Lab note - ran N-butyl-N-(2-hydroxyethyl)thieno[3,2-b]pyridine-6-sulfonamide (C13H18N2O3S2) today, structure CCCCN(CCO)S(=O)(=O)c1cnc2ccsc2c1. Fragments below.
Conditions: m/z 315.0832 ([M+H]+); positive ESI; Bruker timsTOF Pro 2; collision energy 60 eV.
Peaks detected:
135.0146/100 (C7H5NS+),
134.0068/18 (C7H4NS+),
124.0224/13,
137.0155/9,
91.0424/9,
123.0147/9,
92.0500/8,
108.0035/7,
109.0114/7,
80.0496/7 (C5H6N+),
78.0344/6,
151.0094/3,
152.0176/3,
97.0117/2,
90.0342/2
